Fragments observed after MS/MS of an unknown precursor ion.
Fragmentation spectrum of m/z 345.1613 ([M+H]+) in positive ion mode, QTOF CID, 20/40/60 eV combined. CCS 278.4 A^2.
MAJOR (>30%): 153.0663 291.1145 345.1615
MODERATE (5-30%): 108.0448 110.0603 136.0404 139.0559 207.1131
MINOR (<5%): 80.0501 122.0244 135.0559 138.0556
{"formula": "C19H21FN2O3", "name": "N-{1-[4-(cyclopropylmethoxy)-3-fluorophenyl]ethyl}-1-methyl-6-oxo-1,6-dihydropyridine-3-carboxamide", "smiles": "CC(NC(=O)c1ccc(=O)n(C)c1)c1ccc(OCC2CC2)c(F)c1"}
